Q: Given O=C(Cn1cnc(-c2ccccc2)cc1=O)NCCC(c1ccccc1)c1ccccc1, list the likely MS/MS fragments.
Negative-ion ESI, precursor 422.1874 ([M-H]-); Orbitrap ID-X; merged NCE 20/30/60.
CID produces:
Intense, over 30%: 185.072 [C11H9N2O-]. Moderate, 5 to 30%: 41.998 [CNO-]	203.082	422.188 [C27H24N3O2-]. Faint, up to 5%: 142.065 [C10H8N-]	143.061 [C9H7N2-]	158.060 [C10H8NO-]	171.056 [C10H7N2O-].
